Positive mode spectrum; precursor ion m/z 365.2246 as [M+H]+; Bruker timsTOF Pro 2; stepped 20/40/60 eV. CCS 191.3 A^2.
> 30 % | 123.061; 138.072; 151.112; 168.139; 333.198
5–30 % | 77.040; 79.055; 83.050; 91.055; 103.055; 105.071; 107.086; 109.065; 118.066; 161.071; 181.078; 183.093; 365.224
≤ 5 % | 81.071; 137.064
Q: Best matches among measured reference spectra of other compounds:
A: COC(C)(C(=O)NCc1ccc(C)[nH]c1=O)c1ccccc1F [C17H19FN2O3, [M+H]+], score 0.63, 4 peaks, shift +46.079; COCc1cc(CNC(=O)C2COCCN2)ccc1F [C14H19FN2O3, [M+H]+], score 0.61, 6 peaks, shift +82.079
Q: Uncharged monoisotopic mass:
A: 364.2162
Q: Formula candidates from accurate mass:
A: C20H29FN2O3 (+3.0 ppm), C15H30ClFN6O (+5.4 ppm), C15H29F5N2O2 (+6.6 ppm), C18H37O3PS (-7.6 ppm); 35 CHNOPSFCl formulas within 10 ppm
Q: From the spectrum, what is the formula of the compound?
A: C20H29FN2O3
Q: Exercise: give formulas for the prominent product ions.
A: 333.198 C19H26FN2O2+; 168.139 C10H18NO+; 151.112 C10H15O+; 138.072 C8H9FN+; 123.061 C8H8F+
Q: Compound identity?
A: 3-{[4-fluoro-3-(methoxymethyl)phenyl]methyl}-1-{3-oxaspiro[5.5]undecan-9-yl}urea
Q: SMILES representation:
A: COCc1cc(CNC(=O)NC2CCC3(CCOCC3)CC2)ccc1F
